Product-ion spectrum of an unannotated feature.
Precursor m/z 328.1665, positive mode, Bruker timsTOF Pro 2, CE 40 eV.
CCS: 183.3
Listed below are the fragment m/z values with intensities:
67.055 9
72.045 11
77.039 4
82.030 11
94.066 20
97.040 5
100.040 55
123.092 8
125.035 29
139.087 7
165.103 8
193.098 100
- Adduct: [M+H]+
- Which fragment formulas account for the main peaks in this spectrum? 193.098 C10H13N2O2+, 125.035 C5H5N2O2+, 100.040 C4H6NO2+, 94.066 C6H8N+, 72.045 C3H6NO+
- formula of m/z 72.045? C3H6NO+
- State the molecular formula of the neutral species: C18H21N3O3
- Structure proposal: O=C(CCc1nnc(C2CCCC2)o1)N1CCOc2ccccc21
